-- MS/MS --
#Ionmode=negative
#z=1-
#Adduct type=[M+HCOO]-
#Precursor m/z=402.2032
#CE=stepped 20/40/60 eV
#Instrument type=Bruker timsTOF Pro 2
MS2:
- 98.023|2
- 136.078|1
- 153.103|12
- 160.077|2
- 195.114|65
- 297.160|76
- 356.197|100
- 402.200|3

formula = C20H27N3O3
fragments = 356.197 C20H26N3O3-; 297.160 C18H21N2O2-; 195.114 C10H15N2O2-; 153.103 C8H13N2O-
neutral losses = CH2O2 (formic acid from the adduct) to 356.197
smiles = CC(=O)NC(CC(=O)N1CC(=O)NC2CCCCC21)c1ccc(C)cc1
